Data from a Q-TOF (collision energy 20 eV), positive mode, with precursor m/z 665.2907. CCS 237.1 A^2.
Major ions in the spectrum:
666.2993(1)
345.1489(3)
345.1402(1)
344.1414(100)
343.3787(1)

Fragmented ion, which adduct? [2M+Na]+. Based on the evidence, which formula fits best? C16H23N3O2S.
